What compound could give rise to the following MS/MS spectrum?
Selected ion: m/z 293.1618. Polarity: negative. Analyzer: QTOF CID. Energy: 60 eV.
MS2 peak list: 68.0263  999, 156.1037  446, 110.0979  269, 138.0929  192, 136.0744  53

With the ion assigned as [M-H]-, the free molecule has mass 293.1618 + 1.0073 = 294.1691.
How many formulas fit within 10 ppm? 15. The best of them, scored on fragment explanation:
C14H22N4O3 -0.4 ppm, 100%
C8H23N8O2P +3.1 ppm, 100%
C11H23FN4O4 -4.3 ppm, 100%
C12H27N2O4P -6.0 ppm, 100%
Result: C14H22N4O3 (-0.4 ppm, RDBE 6). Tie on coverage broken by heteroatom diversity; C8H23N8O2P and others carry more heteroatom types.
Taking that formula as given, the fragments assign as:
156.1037 C8H14NO2-, loss of C6H7N3O
138.0929 C8H12NO-, loss of C6H9N3O2
110.0979 C7H12N-, loss of C7H9N3O3
68.0263 C2H2N3-, loss of C12H19NO3
Verdict: O=C(O)CCC1CCCCN1C(=O)CCCn1cncn1 (formula C14H22N4O3).
